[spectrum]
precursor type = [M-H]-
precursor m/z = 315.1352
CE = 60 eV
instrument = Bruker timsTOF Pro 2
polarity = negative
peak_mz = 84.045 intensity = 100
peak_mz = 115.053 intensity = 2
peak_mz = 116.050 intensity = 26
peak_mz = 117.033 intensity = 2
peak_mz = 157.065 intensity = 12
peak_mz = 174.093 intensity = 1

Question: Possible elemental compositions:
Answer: C17H20N2O4 (+0.5 ppm), C12H21ClN6O2 (+3.2 ppm), C12H20F4N2O3 (+4.7 ppm), C13H26ClFO5 (-8.9 ppm), C17H21ClN4 (-9.5 ppm); 47 CHNOPSFCl formulas within 10 ppm
Question: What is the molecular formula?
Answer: C17H20N2O4
Question: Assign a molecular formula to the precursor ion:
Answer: C17H19N2O4-
Question: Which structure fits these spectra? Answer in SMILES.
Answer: O=C1CCCN1Cc1ccccc1CNC(=O)C1(C(=O)O)CC1
